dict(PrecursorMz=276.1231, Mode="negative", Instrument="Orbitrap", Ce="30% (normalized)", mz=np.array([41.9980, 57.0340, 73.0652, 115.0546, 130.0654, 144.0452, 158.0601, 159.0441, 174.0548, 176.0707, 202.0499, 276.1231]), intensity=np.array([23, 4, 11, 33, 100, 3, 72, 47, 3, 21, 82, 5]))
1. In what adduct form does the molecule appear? [M-H]-
2. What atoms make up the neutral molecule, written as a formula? C15H19NO4
3. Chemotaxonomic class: Tetrahydroisoquinolines
4. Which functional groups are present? carboxylic acid, carbamate, benzene ring
5. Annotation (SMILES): CC(C)(C)OC(=O)N1Cc2ccccc2CC1C(=O)O
6. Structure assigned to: Boc-D-Tic-OH
